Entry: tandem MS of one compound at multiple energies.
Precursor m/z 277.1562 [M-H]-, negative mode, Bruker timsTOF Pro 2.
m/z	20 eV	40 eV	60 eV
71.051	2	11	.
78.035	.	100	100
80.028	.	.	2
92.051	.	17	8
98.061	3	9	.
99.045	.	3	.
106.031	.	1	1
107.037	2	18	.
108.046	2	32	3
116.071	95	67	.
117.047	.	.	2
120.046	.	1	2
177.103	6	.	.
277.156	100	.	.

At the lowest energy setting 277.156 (C15H21N2O3-) is the base peak; at the highest, 78.035 (C5H4N-) is.
Fragments: 116.071 C5H10NO2-; 108.046 C6H6NO-; 107.037 C6H5NO-; 92.051 C6H6N-; 78.035 C5H4N-; 71.051 C4H7O-
Formula: C15H22N2O3
Smiles: CC(C)C(O)C(=O)NC1CCCOC1c1ccncc1
